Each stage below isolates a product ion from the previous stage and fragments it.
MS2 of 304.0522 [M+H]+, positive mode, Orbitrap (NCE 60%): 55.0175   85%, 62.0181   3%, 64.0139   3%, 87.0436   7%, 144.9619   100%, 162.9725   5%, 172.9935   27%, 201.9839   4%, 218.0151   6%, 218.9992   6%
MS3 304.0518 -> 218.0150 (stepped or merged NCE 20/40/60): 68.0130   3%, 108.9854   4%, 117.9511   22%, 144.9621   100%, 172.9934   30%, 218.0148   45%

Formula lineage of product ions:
C11H15ClN3O3S+ -(C4H6O2)-> C7H9ClN3OS+
FORMULA	C11H14ClN3O3S
SMILES	CCSc1ncc(Cl)c(C(=O)NCCC(=O)OC)n1
